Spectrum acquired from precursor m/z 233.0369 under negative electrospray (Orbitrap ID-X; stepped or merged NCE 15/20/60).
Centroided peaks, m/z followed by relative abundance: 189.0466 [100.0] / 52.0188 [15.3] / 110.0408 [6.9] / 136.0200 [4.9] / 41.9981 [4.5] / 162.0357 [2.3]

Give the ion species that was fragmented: [M-H]-. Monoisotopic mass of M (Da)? 234.0441. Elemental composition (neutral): C11H7FN2O3. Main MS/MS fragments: 189.0466 C10H6FN2O-, 41.9981 CNO-. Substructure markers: 41.9981 = cyanate. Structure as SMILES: O=C(O)c1ccc(=O)n(-c2ccc(F)cc2)n1.
